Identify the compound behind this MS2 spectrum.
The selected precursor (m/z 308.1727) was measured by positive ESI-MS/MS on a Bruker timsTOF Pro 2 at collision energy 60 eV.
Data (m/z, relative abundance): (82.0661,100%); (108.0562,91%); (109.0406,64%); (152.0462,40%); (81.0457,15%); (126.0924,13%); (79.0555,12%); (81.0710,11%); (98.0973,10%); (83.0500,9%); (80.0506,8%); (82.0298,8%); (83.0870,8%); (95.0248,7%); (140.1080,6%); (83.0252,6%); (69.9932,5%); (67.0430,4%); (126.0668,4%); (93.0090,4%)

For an [M+H]+ ion, the uncharged species has mass 308.1727 - 1.0073 = 307.1654 Da.
Only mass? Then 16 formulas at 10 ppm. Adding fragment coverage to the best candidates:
C11H22FN5O4 -0.5 ppm, 100%
C14H21N5O3 +3.2 ppm, 100%
C9H19F2N9O -8.6 ppm, 89%
C19H21N3O -9.9 ppm, 89%
Candidate C14H21N5O3 preferred (+3.2 ppm, RDBE 7); candidates such as C11H22FN5O4 achieve the same coverage only with more heteroatom kinds.
How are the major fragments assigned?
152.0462 C6H6N3O2+, loss of C8H16N2O
126.0924 C7H12NO+, loss of C7H10N4O2
109.0406 C5H5N2O+, loss of C9H17N3O2
108.0562 C5H6N3+, loss of C9H16N2O3
98.0973 C6H12N+, loss of C8H10N4O3
82.0661 C5H8N+, loss of C9H14N4O3
81.0710 C6H9+, loss of C8H13N5O3
81.0457 C4H5N2+, loss of C10H17N3O3
79.0555 C6H7+, loss of C8H15N5O3
Annotation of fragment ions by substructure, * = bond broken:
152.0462 *C(=O)Nc1ccnc(OC)n1
109.0406 *c1ccnc(OC)n1
98.0973 *CC1CCN(*)CC1
82.0661 *C1CCN(*)CC1
The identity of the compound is c1(NC(=O)N2CCC(CC(=O)NC)CC2)ccnc(OC)n1, formula C14H21N5O3.
